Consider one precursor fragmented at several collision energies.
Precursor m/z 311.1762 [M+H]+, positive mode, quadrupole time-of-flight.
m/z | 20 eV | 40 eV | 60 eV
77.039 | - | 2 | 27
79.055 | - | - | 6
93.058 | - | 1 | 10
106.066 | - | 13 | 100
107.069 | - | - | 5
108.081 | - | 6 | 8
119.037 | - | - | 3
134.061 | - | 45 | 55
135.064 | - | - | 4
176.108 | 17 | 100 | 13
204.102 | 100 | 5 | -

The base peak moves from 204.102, C12H14NO2+, at the lowest energy to 106.066, C7H8N+, at the highest.
Annotated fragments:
204.102 C12H14NO2+; 176.108 C11H14NO+; 134.061 C8H8NO+; 106.066 C7H8N+; 77.039 C6H5+
Anyone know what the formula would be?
C19H22N2O2
Translate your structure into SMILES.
CN(C(=O)CCCC(=O)N(C)c1ccccc1)c1ccccc1
Proper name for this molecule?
N,N'-dimethyl-N,N'-diphenylpentanediamide
